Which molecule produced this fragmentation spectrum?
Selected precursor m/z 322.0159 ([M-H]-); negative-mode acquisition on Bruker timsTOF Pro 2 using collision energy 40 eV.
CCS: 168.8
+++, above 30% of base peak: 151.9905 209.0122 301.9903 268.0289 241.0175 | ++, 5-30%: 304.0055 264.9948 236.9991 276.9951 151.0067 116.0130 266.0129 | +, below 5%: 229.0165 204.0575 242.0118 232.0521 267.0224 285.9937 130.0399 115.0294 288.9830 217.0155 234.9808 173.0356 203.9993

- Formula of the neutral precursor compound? C14H11Cl2N3O2
- SMILES: CNC(=O)c1cc(Cl)ccc1NC(=O)c1ccc(Cl)cn1
